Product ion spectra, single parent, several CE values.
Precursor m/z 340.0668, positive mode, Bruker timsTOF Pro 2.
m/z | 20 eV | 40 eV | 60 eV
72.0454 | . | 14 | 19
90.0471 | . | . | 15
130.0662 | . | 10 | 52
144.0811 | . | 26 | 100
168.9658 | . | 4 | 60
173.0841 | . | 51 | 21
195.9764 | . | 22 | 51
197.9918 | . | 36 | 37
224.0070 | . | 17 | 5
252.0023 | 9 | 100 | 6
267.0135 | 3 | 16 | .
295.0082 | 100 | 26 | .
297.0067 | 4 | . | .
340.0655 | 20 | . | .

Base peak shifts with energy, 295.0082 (C12H12BrN2O2+) first, then 144.0811 (C10H10N+) at the top of the ramp.
How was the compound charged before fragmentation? [M+H]+. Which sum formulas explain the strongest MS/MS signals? 295.0082 C12H12BrN2O2+; 267.0135 C11H12BrN2O+; 252.0023 C11H11BrNO+; 224.0070 C10H11BrN+; 197.9918 C8H9BrN+; 195.9764 C8H7BrN+; 173.0841 C11H11NO+; 168.9658 C7H6Br+. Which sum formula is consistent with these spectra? C14H18BrN3O2. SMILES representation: Cc1cc(N2CCC(NC(=O)N(C)C)C2=O)ccc1Br.
